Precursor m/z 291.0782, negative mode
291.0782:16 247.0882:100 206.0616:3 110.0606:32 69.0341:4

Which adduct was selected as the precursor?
[M-H]-
Candidate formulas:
C10H18ClN4O2P (-0.4 ppm), C12H15F3N2OS (-0.8 ppm), C14H13FN2O4 (-1.6 ppm); 21 CHNOPSFCl formulas within 5 ppm
Molecular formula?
C14H13FN2O4
Annotation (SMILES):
Cc1noc(C)c1CC(=O)Nc1ccc(F)c(C(=O)O)c1
Which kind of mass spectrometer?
Orbitrap ID-X
Which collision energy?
NCE 15%
